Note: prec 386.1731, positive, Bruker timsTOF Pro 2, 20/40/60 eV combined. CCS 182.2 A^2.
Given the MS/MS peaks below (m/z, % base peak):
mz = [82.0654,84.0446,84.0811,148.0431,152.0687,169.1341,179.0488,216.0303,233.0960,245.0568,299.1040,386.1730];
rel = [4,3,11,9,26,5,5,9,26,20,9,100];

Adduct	[M+H]+
Candidate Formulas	C20H24ClN5O (-2.9 ppm), C15H26F3N3O3S (+2.9 ppm), C16H25FN5O3P (-5.4 ppm); 83 CHNOPSFCl formulas within 10 ppm
Formula	C15H26F3N3O3S
Fragments	299.1040 C11H18F3N2O2S+, 245.0568 C7H12F3N2O2S+, 233.0960 C9H17N2O3S+, 152.0687 C6H9F3N+, 84.0811 C5H10N+
Neutral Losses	C4H9NO (morpholine) to 299.1040
Smiles	O1CCN(C2CCN(S(=O)(=O)N3CCC(C(F)(F)F)CC3)CC2)CC1
